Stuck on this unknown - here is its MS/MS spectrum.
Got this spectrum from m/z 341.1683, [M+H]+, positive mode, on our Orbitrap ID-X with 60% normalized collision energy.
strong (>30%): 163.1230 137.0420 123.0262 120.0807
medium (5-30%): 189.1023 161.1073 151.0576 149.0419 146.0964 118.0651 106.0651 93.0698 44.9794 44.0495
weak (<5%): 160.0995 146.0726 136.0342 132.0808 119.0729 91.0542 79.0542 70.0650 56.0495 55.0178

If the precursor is [M+H]+, then M = 341.1683 - 1.0073 = 340.1610 Da.
22 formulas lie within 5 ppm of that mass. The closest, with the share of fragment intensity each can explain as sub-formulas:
C20H24N2OS +0.3 ppm, 100%
C17H25FN2O2S -3.1 ppm, 100%
C13H21FN8S +4.8 ppm, 97%
Tied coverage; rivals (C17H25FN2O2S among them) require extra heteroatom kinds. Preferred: C20H24N2OS, +0.3 ppm, RDBE 10.
The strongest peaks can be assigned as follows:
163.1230 C10H15N2+, loss of C10H10OS
137.0420 C8H9S+, loss of C12H16N2O
123.0262 C7H7S+, loss of C13H18N2O
120.0807 C8H10N+, loss of C12H15NOS
44.9794 CHS+, loss of C19H24N2O
Suggested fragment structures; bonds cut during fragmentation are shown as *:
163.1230 *N1CCN(c2ccccc2)CC1
137.0420 *CSc1ccc(C)cc1
123.0262 *Sc1ccc(C)cc1
Our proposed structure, Cc1ccc(SCCC(=O)N2CCN(c3ccccc3)CC2)cc1, matches the formula C20H24N2OS.
